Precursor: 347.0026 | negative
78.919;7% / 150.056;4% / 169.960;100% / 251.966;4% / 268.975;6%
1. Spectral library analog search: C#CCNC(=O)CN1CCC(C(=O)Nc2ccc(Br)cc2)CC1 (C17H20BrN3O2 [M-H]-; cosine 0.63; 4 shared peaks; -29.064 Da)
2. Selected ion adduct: [M-H]-
3. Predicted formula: C15H13BrN2O3
4. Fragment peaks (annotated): 251.966 C10H7BrNO2-, 169.960 C6H5BrN-, 150.056 C8H8NO2-, 78.919 Br-
5. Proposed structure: O=C1CC(NCc2ccco2)C(=O)N1c1ccc(Br)cc1
6. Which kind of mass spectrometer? Orbitrap ID-X
7. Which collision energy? 20% (normalized)
